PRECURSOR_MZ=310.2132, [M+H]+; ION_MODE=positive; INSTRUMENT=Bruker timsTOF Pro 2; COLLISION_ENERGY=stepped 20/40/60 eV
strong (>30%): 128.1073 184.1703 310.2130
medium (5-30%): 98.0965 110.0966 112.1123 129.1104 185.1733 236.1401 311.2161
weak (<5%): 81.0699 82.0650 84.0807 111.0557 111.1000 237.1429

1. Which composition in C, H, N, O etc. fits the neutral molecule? C16H27N3O3
2. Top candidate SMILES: Cc1cc(NC(=O)C(C)N2CCC(OCC(C)C)CC2)no1
3. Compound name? N-(5-methyl-1,2-oxazol-3-yl)-2-[4-(2-methylpropoxy)piperidin-1-yl]propanamide
